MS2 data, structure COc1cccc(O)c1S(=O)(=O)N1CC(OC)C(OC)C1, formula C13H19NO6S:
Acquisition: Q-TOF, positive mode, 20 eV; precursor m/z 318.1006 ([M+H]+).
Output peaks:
big peaks, above 30% of base peak | 98.0607 [C5H8NO+], 100.0764 [C5H10NO+], 132.1027 [C6H14NO2+], 187.0067 [C7H7O4S+], 318.1017 [C13H20NO6S+]
mid-size peaks, 5-30% | 68.0504 [C4H6N+], 130.0872 [C6H12NO2+], 139.0402, 162.0229 [C5H8NO3S+], 194.0490 [C6H12NO4S+]
small peaks, below 5% | 71.0505 [C4H7O+], 83.0376 [C4H5NO+], 123.0455 [C7H7O2+], 156.9968 [C6H5O3S+], 171.0122 [C7H7O3S+]
Ion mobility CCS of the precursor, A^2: 162.7
